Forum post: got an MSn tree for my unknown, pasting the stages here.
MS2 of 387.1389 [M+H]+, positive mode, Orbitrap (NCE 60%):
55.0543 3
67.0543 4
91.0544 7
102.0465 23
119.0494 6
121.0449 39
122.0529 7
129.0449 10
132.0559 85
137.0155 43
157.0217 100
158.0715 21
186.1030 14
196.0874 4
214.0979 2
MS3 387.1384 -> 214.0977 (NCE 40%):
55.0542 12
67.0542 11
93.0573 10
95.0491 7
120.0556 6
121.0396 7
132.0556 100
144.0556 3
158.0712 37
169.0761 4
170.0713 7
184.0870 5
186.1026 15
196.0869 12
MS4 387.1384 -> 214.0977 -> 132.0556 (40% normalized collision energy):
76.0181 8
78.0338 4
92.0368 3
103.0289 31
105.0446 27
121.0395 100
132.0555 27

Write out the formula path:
C20H21ClFN4O+ -(C8H9ClFN)-> C12H12N3O+ -(C5H6O)-> C7H6N3+
{"formula": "C20H20ClFN4O", "smiles": "CC(NC(=O)C1CCN(c2ccc(C#N)cn2)CC1)c1ccc(Cl)c(F)c1"}
